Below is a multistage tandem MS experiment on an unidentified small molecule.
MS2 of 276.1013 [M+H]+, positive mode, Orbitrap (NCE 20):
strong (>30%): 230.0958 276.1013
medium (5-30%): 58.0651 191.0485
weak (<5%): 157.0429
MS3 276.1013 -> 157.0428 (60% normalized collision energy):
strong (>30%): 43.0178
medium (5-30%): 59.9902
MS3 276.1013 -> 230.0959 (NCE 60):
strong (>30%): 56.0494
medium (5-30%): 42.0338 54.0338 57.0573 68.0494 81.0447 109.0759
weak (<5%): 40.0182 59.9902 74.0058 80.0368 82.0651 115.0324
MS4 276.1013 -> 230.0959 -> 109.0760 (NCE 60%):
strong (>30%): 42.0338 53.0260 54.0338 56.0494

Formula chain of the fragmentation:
C10H18N3O4S+ -(C4H9NO3)-> C6H9N2OS+
C10H18N3O4S+ -(CH2O2)-> C9H16N3O2S+ -(C3H7NO2S)-> C6H9N2+
1. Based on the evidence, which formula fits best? C10H17N3O4S
2. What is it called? (2S)-2-(N-methyl-1-ethyl-2-methyl-1H-imidazole-4-sulfonamido)propanoic acid
3. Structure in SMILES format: CCn1cc(S(=O)(=O)N(C)C(C)C(=O)O)nc1C
